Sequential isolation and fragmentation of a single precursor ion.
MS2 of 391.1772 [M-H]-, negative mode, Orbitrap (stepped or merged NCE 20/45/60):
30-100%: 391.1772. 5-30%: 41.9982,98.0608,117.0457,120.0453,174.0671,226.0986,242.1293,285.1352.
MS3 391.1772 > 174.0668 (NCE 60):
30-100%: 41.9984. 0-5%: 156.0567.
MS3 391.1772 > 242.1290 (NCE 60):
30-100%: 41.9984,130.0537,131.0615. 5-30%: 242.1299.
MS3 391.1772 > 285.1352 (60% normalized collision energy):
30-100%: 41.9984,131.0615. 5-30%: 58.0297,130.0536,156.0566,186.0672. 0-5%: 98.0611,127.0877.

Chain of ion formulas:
C22H23N4O3- -(C13H15NO2)-> C9H8N3O-
C22H23N4O3- -(C7H6O)-> C15H17N4O2-
Question: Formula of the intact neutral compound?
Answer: C22H24N4O3
Question: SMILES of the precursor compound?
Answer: COc1ccccc1CNC(=O)C1CCCN(C(=O)c2ccc3[nH]ncc3c2)C1
